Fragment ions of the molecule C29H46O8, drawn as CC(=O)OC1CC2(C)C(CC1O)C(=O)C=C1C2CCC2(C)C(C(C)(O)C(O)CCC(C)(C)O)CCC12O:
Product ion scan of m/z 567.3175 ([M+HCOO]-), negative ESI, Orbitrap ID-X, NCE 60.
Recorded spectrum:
44.9977,100 <CHO2->;
57.0340,8 <C3H5O->;
59.0132,74 <C2H3O2->;
71.0496,7 <C4H7O->;
83.0496,86 <C5H7O->;
115.0758,17 <C6H11O2->;
123.0810,5 <C8H11O->;
141.0913,4 <C8H13O2->;
159.1018,63 <C8H15O3->;
283.1697,5 <C19H23O2->;
301.1802,9 <C19H25O3->;
319.1909,4 <C19H27O4->
